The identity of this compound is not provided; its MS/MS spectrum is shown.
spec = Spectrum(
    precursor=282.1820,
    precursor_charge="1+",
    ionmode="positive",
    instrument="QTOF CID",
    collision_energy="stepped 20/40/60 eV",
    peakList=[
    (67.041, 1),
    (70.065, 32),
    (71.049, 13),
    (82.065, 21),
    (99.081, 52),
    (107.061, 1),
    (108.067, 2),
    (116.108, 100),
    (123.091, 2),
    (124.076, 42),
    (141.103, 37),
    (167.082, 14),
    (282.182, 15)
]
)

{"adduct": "[M+H]+", "formula": "C14H23N3O3", "groups": "urea", "smiles": "CCOC1CC(NC(=O)NCCc2c(C)noc2C)C1"}
